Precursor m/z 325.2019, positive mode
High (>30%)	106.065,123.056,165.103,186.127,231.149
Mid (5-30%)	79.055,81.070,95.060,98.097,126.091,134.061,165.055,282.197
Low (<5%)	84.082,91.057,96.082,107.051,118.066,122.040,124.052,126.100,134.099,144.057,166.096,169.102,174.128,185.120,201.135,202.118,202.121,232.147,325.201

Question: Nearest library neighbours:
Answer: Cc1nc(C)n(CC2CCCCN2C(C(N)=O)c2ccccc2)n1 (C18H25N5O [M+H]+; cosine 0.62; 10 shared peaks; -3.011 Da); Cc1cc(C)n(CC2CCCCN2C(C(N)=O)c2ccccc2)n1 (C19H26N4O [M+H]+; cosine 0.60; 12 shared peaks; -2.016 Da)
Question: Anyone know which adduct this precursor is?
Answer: [M+H]+
Question: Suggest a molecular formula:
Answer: C19H24N4O
Question: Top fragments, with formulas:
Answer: 165.103 C9H13N2O+, 134.061 C8H8NO+, 123.056 C6H7N2O+, 118.066 C8H8N+, 106.065 C7H8N+, 95.060 C5H7N2+
Question: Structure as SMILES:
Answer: C#CCN(Cc1cccc(C)n1)C(=O)c1c(C)nn(CCC)c1C
Question: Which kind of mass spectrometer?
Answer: Bruker timsTOF Pro 2
Question: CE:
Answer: 20/40/60 eV combined
Question: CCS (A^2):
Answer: 180.7
